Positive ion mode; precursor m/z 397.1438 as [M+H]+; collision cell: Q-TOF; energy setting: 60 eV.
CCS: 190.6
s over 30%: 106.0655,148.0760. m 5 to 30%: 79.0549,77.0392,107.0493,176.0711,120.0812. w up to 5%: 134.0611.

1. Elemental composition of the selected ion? C21H22ClN4O2+
2. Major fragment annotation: 148.0760 C9H10NO+, 106.0655 C7H8N+, 79.0549 C6H7+
3. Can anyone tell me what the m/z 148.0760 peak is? C9H10NO+
4. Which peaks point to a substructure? 77.0392 = phenyl
5. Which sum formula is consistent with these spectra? C21H21ClN4O2
6. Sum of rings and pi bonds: 13
7. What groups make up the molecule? amide, benzene ring, pyrazole, aryl chloride
8. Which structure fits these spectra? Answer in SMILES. CC(=O)Nc1ccc(C)c(C(=O)Nc2c(C)c(C)nn2-c2ccc(Cl)cc2)c1
